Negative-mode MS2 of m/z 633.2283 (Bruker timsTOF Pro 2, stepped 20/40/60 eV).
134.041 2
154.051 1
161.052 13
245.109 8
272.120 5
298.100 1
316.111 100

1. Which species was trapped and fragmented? [2M-H]-
2. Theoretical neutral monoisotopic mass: 317.1176
3. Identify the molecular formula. C16H16FN3O3
4. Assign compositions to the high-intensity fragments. 161.052 C9H6FN2-
5. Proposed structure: O=C(NC(CC1CC1)C(=O)O)c1cnn(-c2ccc(F)cc2)c1
